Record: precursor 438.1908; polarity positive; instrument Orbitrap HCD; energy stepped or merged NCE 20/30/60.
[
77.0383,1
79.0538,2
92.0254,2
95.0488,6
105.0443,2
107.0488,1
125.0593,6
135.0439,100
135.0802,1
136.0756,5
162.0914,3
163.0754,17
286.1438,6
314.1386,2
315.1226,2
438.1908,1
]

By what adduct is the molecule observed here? [M+H]+. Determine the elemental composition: C25H27NO6. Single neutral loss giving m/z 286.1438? C8H8O3. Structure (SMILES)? COc1ccc(OCC(O)CN(C(=O)c2ccc(OC)cc2)c2ccc(OC)cc2)cc1.
